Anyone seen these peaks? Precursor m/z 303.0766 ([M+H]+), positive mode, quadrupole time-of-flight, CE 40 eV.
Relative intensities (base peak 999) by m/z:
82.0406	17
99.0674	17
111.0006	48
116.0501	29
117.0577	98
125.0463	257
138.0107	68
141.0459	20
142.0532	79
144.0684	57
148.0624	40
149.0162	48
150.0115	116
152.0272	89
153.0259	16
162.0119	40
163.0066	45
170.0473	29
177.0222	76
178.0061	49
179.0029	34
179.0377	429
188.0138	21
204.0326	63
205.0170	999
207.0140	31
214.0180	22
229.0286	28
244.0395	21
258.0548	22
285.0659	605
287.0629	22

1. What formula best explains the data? C13H11ClN6O
2. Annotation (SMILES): Cn1cnc(NC(=O)c2cnn(-c3ccc(Cl)cc3)c2)n1
